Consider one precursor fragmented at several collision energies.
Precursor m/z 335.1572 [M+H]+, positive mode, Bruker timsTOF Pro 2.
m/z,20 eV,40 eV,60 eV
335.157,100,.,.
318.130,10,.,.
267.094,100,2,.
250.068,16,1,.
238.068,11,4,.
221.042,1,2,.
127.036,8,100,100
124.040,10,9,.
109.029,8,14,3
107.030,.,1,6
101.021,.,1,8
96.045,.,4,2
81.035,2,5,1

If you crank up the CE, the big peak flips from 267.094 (C13H13F2N2O2+) to 127.036 (C7H5F2+).
fragments: 318.130 C18H18F2NO2+, 267.094 C13H13F2N2O2+, 250.068 C13H10F2NO2+, 238.068 C12H10F2NO2+, 127.036 C7H5F2+, 109.029 C6H5O2+
formula: C18H20F2N2O2
smiles: NCc1cc(C(=O)N(Cc2cc(F)ccc2F)C2CCCC2)co1
